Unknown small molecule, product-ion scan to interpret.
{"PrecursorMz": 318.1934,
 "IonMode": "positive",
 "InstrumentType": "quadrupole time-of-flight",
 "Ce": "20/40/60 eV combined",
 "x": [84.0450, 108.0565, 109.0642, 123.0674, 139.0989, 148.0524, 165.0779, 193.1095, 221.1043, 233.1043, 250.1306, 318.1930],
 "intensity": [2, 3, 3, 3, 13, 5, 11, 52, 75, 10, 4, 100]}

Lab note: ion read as [M+H]+, so M = 318.1934 - 1.0073 = 317.1861 Da.
Taking C16H23N5O2 from the 16 candidates at 10 ppm (+3.0 ppm error, RDBE 8).
Consistent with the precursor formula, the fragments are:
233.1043 C11H13N4O2+, loss of C5H11N
221.1043 C10H13N4O2+, loss of C6H11N
193.1095 C9H13N4O+, loss of C7H11NO
165.0779 C7H9N4O+, loss of C9H15NO
139.0989 C6H11N4+, loss of C10H13NO2
Fragmentation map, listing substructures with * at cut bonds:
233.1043 *CC(CC(*)=O)C(=O)Nc1cncnc1N(C)C
221.1043 *C(=O)CC(*)C(=O)Nc1cncnc1N(C)C
165.0779 *C(=O)Nc1cncnc1N(C)C
139.0989 *Nc1cncnc1N(C)C
Our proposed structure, CN(C)c1ncncc1NC(=O)C1CC(=O)N(C2CCCC2)C1, matches the formula C16H23N5O2.
